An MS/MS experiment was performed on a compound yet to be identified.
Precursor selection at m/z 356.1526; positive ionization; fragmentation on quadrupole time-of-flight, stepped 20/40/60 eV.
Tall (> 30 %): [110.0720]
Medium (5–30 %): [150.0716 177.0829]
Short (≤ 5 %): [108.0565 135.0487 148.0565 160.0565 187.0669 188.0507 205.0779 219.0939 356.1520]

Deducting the [M+H]+ adduct from the precursor gives 356.1526 - 1.0073 = 355.1453 Da.
formula_candidates=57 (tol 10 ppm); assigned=C18H18FN5O2; error=+2.5 ppm; rdbe=12
Fragment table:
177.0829 C10H10FN2+, loss of C8H9N3O2
150.0716 C9H9FN+, loss of C9H10N4O2
Suggested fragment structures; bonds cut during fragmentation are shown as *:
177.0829 *NC(*)Cc1c[nH]c2cc(F)ccc12
150.0716 *Cc1c[nH]c2cc(F)ccc12
In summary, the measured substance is CC(=O)NC(Cc1c[nH]c2cc(F)ccc12)C(=O)N1CCn2nccc21, of composition C18H18FN5O2.
